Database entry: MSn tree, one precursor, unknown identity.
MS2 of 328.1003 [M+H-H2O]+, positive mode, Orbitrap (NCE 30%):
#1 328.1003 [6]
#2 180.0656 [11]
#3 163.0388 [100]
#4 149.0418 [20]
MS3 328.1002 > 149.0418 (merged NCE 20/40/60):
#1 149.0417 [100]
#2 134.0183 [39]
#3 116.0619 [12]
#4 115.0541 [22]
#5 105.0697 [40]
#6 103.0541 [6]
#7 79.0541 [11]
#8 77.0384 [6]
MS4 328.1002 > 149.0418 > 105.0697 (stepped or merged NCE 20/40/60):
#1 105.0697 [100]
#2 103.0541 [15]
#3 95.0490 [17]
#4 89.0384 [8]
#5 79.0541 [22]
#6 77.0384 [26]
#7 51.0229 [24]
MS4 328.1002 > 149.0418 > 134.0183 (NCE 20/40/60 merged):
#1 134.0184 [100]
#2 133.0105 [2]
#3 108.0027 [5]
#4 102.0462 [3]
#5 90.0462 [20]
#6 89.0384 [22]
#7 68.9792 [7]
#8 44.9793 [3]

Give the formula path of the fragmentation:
C18H18NO3S+ -(C9H9NO3)-> C9H9S+ -(CS)-> C8H9+
C18H18NO3S+ -(C9H9NO3)-> C9H9S+ -(CH3)-> C8H6S+
1. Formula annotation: C18H19NO4S
2. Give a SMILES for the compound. COC(=O)c1ccc(C(=O)NCC2(O)CCCc3sccc32)cc1
